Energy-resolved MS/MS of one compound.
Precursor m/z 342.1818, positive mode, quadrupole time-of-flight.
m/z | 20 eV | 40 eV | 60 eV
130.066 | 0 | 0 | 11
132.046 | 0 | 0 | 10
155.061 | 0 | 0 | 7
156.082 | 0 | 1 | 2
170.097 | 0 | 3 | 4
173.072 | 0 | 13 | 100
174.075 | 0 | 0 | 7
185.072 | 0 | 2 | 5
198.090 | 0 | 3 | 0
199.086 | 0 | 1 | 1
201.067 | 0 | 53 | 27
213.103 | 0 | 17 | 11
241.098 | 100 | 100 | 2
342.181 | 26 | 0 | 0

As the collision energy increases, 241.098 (C14H13N2O2+) gives way to 173.072 (C10H9N2O+) as the dominant ion.
adduct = [M+H]+
fragments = 241.098 C14H13N2O2+; 213.103 C13H13N2O+; 201.067 C11H9N2O2+; 173.072 C10H9N2O+
formula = C19H23N3O3
smiles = CC1COCCN1C(=O)CCc1nc2ccccc2c(=O)n1C1CC1
